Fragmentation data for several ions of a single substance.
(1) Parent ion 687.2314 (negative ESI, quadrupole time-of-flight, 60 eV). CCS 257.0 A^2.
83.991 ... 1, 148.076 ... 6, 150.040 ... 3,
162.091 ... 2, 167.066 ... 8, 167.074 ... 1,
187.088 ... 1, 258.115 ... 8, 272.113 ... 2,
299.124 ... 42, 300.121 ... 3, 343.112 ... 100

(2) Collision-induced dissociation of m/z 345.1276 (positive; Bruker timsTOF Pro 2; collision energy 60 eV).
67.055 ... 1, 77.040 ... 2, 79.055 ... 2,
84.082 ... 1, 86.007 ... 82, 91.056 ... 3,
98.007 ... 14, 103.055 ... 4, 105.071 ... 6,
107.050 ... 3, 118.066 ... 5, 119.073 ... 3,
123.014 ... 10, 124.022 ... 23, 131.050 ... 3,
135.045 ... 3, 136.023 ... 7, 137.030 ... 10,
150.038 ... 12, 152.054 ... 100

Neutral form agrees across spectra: 344.1193 from 687.2314 as [2M-H]-, 344.1203 from 345.1276 as [M+H]+.
Empirical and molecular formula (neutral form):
C18H20N2O3S
Top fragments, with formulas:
from the [2M-H]- precursor, 343.112 C18H19N2O3S-, 258.115 C15H16NO3-, 167.066 C8H11N2S-, 148.076 C9H10NO-
What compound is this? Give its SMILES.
O=C(CCc1ccc(C(=O)O)cc1)NC1(c2nccs2)CCCC1
Annotated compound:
4-(2-{[1-(1,3-thiazol-2-yl)cyclopentyl]carbamoyl}ethyl)benzoic acid
